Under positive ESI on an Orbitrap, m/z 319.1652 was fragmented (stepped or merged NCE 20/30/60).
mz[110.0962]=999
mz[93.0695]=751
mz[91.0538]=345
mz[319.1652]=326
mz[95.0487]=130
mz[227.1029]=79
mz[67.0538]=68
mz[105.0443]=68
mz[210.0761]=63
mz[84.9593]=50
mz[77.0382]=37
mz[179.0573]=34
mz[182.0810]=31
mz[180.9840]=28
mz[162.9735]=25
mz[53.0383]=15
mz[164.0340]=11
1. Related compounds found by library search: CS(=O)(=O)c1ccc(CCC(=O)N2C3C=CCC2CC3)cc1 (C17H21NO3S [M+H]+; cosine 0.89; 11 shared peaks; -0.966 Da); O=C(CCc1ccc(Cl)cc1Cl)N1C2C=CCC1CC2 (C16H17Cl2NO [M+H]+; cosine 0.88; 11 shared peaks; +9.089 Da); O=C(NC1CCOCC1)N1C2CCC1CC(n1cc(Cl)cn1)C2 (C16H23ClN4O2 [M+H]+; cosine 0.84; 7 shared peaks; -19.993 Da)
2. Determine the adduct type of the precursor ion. [M+H]+
3. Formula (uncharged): C17H22N2O4
4. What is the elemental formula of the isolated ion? C17H23N2O4+
5. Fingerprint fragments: 77.0382 = phenyl
6. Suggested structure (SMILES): C12CC=CC(CC1)N2C(=O)Nc1cc(OC)c(OC)c(OC)c1
